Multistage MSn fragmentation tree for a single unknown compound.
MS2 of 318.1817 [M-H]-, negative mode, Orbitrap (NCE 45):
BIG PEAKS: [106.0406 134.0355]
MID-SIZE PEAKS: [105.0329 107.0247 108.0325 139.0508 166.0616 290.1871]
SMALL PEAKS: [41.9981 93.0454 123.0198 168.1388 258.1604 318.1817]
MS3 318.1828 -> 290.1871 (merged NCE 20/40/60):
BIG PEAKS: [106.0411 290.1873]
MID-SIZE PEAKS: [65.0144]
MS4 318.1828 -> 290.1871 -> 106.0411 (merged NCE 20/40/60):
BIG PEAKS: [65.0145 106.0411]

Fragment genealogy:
C17H24N3O3- -(CO)-> C16H24N3O2- -(C11H20O2)-> C5H4N3-
Q: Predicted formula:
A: C17H25N3O3
Q: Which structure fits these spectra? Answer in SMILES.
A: COC(=O)C1c2cn[nH]c2CN1C(=O)CCC1CCCCCC1
